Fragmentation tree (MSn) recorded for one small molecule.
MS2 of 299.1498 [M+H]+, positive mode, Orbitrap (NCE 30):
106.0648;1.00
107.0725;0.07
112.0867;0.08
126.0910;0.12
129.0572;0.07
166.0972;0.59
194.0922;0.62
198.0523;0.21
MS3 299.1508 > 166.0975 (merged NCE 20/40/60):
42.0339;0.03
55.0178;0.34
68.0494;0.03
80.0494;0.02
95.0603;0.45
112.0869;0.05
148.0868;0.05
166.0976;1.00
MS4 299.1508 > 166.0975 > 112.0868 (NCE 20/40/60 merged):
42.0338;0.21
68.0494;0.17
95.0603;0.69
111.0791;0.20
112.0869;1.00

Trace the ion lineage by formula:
C16H19N4O2+ -(C8H7NO)-> C8H12N3O+ -(C3H2O)-> C5H10N3+
1. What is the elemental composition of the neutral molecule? C16H18N4O2
2. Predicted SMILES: Cc1n[nH]c(C)c1NC(=O)C1CC(=O)N(c2ccccc2)C1
